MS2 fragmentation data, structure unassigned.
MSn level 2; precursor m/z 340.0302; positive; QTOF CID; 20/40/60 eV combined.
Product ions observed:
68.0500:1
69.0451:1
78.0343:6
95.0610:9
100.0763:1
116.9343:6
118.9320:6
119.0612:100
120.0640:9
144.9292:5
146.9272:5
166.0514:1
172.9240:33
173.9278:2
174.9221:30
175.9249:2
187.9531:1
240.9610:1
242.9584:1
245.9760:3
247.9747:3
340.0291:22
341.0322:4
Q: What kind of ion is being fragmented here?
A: [M+H]+
Q: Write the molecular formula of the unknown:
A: C13H14BrN3O3
Q: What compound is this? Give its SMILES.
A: COC1CC(c2ncc[nH]2)N(C(=O)c2coc(Br)c2)C1
Q: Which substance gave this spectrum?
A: 2-[(4R)-1-(5-bromofuran-3-carbonyl)-4-methoxypyrrolidin-2-yl]-1H-imidazole
